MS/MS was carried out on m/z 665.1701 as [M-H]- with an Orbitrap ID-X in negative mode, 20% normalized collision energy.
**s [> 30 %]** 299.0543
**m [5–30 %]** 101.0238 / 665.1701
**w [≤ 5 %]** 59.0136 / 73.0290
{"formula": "C30H34O17", "precursor_ion": "C30H33O17-", "fragments": "299.0543 C16H11O6-, 101.0238 C4H5O3-, 73.0290 C3H5O2-, 59.0136 C2H3O2-", "np_class": "Shikimates and Phenylpropanoids; Flavonoids", "smiles": "COc1ccc(-c2cc(=O)c3c(O)cc(OC4OC(CO)C(O)C(O)C4OC4OC(COC(C)=O)C(O)C(O)C4O)c(O)c3o2)cc1", "name": "7-[2-O-(6-O-Acetyl-beta-D-allopyranosyl)-beta-D-glucopyranosyloxy]-5,8-dihydroxy-4'-methoxyflavone", "main_genus": "Sideritis"}
